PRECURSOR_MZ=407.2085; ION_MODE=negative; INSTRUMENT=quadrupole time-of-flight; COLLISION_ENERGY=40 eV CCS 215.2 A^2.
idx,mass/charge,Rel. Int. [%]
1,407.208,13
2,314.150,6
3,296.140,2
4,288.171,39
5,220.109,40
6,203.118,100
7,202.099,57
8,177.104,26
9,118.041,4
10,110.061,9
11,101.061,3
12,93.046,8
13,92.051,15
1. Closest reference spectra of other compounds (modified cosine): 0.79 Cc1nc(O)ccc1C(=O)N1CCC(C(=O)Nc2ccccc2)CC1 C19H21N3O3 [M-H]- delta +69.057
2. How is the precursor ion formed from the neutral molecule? [M-H]-
3. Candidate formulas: C23H28N4O3 (-0.9 ppm), C13H31F3N6O3S (+6.7 ppm), C19H32N6S2 (+6.8 ppm); 79 CHNOPSFCl formulas within 10 ppm
4. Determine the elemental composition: C23H28N4O3
5. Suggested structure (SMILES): CC(C)(C)C(=O)Nc1ccncc1C(=O)N1CCC(C(=O)Nc2ccccc2)CC1
